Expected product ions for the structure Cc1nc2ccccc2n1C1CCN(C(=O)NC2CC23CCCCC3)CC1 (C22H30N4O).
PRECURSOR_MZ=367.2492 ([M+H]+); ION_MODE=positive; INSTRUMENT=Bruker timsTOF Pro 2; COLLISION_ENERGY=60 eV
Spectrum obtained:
 mass/charge    Abundance        label
======================================
      84.081          100      C5H10N+
     133.077           91      C8H9N2+
      67.054           22        C5H7+
      92.050           13       C6H6N+
      82.066           11       C5H8N+
     110.060            7      C6H8NO+
      65.039            4        C5H5+
     109.102            3       C8H13+
      81.070            3        C6H9+
      79.055            2        C6H7+
Collision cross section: 196.7
